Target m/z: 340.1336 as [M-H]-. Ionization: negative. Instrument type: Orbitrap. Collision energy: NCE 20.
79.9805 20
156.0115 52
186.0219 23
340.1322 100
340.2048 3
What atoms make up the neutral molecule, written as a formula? C15H23N3O4S. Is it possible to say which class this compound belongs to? Benzene and substituted derivatives / Benzenesulfonamides. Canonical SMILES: CCN1CCCC1CNC(=O)c1cc(S(N)(=O)=O)ccc1OC. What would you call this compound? Levosulpiride.
